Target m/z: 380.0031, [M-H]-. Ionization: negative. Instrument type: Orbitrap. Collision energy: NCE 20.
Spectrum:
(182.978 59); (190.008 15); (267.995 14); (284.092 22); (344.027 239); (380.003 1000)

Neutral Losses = ClH (hydrogen chloride) to 344.027
Formula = C16H13Cl2N3O2S
Smiles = O=C(NCC(O)c1cccc(Cl)c1)c1cn[nH]c1-c1ccc(Cl)s1
